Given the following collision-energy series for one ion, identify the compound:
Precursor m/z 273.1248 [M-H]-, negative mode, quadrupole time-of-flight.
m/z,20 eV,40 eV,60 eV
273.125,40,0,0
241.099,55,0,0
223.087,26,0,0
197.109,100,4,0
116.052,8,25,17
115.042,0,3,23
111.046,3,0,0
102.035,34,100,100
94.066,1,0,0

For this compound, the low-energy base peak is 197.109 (C13H13N2-) and the high-energy base peak is 102.035 (C7H4N-).
{"fragments": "241.099 C14H13N2O2-, 223.087 C14H11N2O-, 197.109 C13H13N2-, 116.052 C8H6N-, 115.042 C8H5N-, 102.035 C7H4N-", "formula": "C15H18N2O3", "name": "1-[(4-cyanophenyl)methyl]-2-(methoxymethyl)pyrrolidine-2-carboxylic acid", "smiles": "C(#N)c1ccc(CN2CCCC2(COC)C(=O)O)cc1"}
